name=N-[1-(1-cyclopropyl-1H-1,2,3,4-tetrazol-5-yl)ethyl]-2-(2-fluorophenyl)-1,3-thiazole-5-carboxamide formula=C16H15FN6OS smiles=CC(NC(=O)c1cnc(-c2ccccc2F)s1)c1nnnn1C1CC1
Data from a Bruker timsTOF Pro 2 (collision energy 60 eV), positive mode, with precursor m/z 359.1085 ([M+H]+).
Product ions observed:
(116.0504,24%), (122.0410,26%), (133.0119,10%), (139.0022,32%), (152.0099,8%), (160.0224,15%), (178.0127,23%), (179.0205,23%), (180.0287,100%), (182.0250,6%), (206.0431,19%), (249.0496,20%)
